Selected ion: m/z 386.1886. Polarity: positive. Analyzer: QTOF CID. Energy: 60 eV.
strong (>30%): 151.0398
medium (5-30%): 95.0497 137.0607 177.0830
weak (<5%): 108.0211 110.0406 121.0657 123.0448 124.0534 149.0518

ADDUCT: [M+H]+
NEUTRAL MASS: 385.1802
CANDIDATE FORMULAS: C23H28ClNO2 (+1.2 ppm), C15H26F3N3O5 (-2.9 ppm), C21H24FN3O3 (+3.0 ppm), C19H26F3N3S (+3.6 ppm); 73 CHNOPSFCl formulas within 10 ppm
FORMULA: C21H24FN3O3
SMILES: CCCOc1cc(OC)ccc1C(=O)NCCc1nc2cc(F)ccc2n1C
